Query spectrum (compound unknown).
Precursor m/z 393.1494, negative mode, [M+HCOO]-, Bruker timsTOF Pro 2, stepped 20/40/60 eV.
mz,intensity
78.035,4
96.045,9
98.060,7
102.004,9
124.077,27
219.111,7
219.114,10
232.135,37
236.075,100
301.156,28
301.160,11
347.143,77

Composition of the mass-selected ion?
C19H25N2O5S-
Annotated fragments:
347.143 C18H23N2O3S-; 301.156 C17H21N2O3-; 236.075 C12H14NO2S-; 219.114 C12H15N2O2-; 124.077 C7H10NO-; 98.060 C5H8NO-; 96.045 C5H6NO-; 78.035 C5H4N-
Chemical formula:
C18H24N2O3S
Structure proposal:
c1cc(OC)ccc1CCNC(=O)C1CSCN1C(=O)C1CCC1
